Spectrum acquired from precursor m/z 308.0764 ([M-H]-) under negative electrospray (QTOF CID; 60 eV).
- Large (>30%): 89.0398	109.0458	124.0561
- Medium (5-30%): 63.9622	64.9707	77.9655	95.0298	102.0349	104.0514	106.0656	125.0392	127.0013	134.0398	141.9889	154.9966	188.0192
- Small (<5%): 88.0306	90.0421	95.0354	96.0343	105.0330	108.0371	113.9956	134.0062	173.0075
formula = C15H16FNO3S
smiles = Cc1c(F)cccc1S(=O)(=O)NCc1cccc(CO)c1
